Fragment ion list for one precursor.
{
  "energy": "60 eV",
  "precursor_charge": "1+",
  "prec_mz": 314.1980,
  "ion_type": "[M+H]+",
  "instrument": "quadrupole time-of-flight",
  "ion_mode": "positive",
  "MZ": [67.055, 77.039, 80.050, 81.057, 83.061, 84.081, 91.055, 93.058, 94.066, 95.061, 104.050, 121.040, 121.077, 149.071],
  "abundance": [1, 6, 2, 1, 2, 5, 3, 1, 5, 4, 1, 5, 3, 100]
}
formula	C17H23N5O
smiles	Cn1nccc1C1CCCCN1C(=O)c1[nH]nc2c1CCCC2
